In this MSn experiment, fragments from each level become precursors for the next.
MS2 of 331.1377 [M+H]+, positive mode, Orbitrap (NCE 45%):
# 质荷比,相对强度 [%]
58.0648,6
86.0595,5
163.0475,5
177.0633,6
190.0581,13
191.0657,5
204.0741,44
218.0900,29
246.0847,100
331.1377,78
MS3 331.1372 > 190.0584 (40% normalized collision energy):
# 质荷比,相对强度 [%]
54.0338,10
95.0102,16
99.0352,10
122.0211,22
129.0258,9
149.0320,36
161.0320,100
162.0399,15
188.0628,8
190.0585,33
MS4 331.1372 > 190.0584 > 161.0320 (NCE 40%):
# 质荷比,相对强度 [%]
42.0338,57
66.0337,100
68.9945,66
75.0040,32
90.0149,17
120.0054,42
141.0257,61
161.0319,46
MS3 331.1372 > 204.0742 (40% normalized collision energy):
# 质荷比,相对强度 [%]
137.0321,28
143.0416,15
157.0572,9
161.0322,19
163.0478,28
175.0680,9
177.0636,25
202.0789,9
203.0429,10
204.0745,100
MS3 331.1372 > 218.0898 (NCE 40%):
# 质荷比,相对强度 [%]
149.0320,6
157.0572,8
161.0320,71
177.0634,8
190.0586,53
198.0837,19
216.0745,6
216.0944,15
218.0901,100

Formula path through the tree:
C14H18F3N4O2+ -(C7H11NO2)-> C7H7F3N3+ -(CH3N)-> C6H4F3N2+
C14H18F3N4O2+ -(C6H9NO2)-> C8H9F3N3+
C14H18F3N4O2+ -(C5H7NO2)-> C9H11F3N3+
Question: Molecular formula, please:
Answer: C14H17F3N4O2
Question: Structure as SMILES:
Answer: Cc1nc(N2CCOC(C(=O)NC3CC3)C2)cc(C(F)(F)F)n1
Question: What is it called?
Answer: N-cyclopropyl-4-[2-methyl-6-(trifluoromethyl)pyrimidin-4-yl]morpholine-2-carboxamide
